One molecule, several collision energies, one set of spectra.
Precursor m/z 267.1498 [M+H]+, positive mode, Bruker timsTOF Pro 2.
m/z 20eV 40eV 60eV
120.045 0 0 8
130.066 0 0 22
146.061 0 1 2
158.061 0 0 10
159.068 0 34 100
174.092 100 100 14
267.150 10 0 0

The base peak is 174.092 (C11H12NO+) when the collision energy is low and 159.068 (C10H9NO+) when it is high.
1. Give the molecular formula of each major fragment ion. 174.092 C11H12NO+, 159.068 C10H9NO+, 130.066 C9H8N+
2. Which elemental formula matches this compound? C17H18N2O
3. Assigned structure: CCc1cc(OCC2(CC#N)CC2)c2ccccc2n1
4. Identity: 2-(1-{[(2-ethylquinolin-4-yl)oxy]methyl}cyclopropyl)acetonitrile
